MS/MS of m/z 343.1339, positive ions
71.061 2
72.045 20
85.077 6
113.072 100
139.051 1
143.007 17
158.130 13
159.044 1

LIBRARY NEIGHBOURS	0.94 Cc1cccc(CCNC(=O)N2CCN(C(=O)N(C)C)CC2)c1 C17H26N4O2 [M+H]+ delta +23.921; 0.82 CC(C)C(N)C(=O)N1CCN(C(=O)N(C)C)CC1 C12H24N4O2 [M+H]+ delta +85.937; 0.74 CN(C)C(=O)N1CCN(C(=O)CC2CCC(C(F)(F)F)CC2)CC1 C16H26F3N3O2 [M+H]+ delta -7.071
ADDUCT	[M+H]+
NEUTRAL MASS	342.1259
CANDIDATE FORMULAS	C15H20ClFN4O2 (+2.2 ppm), C21H15FN4 (-4.2 ppm), C17H19N4O2P (+6.0 ppm), C18H16F2N4O (-7.6 ppm); 72 CHNOPSFCl formulas within 10 ppm
FORMULA	C15H20ClFN4O2
RDBE	7
SMILES	CN(C)C(=O)N1CCN(C(=O)NCc2ccc(Cl)cc2F)CC1
INSTRUMENT	Bruker timsTOF Pro 2
COLLISION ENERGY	40 eV
CCS	168.9
